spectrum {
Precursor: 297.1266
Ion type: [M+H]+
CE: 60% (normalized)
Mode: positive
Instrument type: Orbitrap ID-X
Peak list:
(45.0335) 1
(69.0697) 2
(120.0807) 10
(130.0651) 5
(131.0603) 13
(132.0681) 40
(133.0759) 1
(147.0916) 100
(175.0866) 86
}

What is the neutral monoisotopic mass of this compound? 296.1195. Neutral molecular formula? C14H20N2O3S. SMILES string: Cc1cccc(C2=NC(C(C)C)CO2)c1NS(C)(=O)=O.
